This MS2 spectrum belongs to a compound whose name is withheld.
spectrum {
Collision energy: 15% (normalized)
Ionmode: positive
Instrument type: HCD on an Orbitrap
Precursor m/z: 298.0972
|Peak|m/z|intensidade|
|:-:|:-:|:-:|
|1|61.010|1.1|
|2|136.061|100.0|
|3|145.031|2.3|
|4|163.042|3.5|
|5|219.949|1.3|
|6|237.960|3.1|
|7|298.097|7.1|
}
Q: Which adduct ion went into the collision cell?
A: [M+H]+
Q: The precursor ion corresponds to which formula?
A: C11H16N5O3S+
Q: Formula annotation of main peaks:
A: 163.042 C6H11O3S+, 136.061 C5H6N5+
Q: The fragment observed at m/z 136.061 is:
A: C5H6N5+
Q: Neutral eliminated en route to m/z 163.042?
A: C5H5N5
Q: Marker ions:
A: 136.061 = protonated adenine
Q: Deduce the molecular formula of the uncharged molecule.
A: C11H15N5O3S
Q: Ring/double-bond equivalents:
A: 7
Q: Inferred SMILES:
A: CSCC1OC(n2cnc3c(N)ncnc32)C(O)C1O
Q: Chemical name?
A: Methylthioadenosine
